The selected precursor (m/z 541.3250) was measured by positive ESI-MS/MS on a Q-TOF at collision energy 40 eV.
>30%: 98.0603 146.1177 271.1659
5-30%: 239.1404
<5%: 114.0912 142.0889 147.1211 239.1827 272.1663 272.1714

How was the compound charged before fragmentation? [2M+H]+
Formula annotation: C13H22N2O4
Key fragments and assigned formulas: 271.1659 C13H23N2O4+, 239.1404 C12H19N2O3+, 146.1177 C7H16NO2+, 98.0603 C5H8NO+
Give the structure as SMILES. O(C)C1CC(COC)N(C(=O)C2CCC(=O)N2C)C1
